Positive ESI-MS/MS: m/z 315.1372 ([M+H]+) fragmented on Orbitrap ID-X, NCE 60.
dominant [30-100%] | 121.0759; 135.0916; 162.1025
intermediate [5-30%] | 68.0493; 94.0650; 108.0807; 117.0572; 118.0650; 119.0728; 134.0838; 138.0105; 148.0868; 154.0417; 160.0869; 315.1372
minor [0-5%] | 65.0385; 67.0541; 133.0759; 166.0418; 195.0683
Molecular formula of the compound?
C17H19ClN4
Which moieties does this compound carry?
aniline nitrogen, benzene ring, piperazine, pyrimidine, aryl chloride
Identify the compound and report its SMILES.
C1CN(c2ccccc2Cl)CCN1c1cc(C2CC2)ncn1
